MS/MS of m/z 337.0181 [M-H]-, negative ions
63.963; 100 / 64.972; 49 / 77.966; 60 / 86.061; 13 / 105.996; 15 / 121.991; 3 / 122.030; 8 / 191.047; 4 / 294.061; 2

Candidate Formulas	C12H16Cl2N2O3S (-1.5 ppm), C13H8ClF5N2O (+2.5 ppm), C10H9ClF2N4O5 (+7.2 ppm), C10H8F6O6 (+8.5 ppm), C15H6N4O6 (-9.9 ppm); 131 CHNOPSFCl formulas within 10 ppm
Formula	C12H16Cl2N2O3S
Precursor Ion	C12H15Cl2N2O3S-
Smiles	CC(C)NC(=O)C(C)NS(=O)(=O)c1c(Cl)cccc1Cl
Instrument	Bruker timsTOF Pro 2
Collision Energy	60 eV
Ccs	168.4
